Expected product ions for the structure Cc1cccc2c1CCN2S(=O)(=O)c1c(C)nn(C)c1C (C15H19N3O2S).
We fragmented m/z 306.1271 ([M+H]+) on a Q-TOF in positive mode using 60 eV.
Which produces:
132.0819 Th, 1000 C9H10N+
110.0845 Th, 793 C6H10N2+
117.0582 Th, 564 C8H7N+
109.0771 Th, 541 C6H9N2+
94.0658 Th, 273 C6H8N+
118.0655 Th, 236 C8H8N+
95.0607 Th, 187 C5H7N2+
105.0704 Th, 96 C8H9+
CCS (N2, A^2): 168.8
